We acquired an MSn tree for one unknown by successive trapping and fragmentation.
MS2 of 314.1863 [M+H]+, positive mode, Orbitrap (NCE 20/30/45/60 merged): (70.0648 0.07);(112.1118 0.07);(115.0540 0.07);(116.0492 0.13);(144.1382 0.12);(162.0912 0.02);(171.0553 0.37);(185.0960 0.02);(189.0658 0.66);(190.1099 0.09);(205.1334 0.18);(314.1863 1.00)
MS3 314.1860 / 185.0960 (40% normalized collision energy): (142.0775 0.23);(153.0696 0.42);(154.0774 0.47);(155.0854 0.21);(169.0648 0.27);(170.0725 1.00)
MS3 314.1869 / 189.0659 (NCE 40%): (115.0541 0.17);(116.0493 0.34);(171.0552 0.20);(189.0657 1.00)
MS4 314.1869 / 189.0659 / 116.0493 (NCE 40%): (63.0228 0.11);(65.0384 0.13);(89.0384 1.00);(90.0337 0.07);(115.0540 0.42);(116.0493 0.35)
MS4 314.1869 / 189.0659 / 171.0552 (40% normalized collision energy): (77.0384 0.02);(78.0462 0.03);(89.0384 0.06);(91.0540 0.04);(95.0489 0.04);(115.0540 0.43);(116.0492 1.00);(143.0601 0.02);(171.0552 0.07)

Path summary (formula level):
C18H24N3O2+, minus C8H15N gives C10H9N2O2+, minus C2H3NO2 gives C8H6N+
C18H24N3O2+, minus C8H15N gives C10H9N2O2+, minus H2O gives C10H7N2O+
FORMULA	C18H23N3O2
SMILES	COCCC1CCN(C(=O)c2cc(-c3ccccc3)n[nH]2)CC1
NAME	4-(2-METHOXYETHYL)-1-(3-PHENYL-1H-PYRAZOLE-5-CARBONYL)PIPERIDINE
